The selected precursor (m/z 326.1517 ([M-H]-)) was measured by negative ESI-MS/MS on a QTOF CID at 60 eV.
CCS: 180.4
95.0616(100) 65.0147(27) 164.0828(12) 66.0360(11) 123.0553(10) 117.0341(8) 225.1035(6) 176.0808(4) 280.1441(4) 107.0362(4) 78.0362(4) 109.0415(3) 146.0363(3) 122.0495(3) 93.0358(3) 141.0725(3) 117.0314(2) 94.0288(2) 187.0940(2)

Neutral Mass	327.1583
Candidate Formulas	C15H22FN3O4 (-1.4 ppm), C18H21N3O3 (+2.1 ppm), C12H26ClN3O5 (+8.8 ppm); 36 CHNOPSFCl formulas within 10 ppm
Formula	C18H21N3O3
Fragments	164.0828 C8H10N3O-; 95.0616 C5H7N2-; 65.0147 C3HN2-
Smiles	CCc1cc(C(=O)N2CCC(c3ccccc3C(=O)O)CC2)n[nH]1
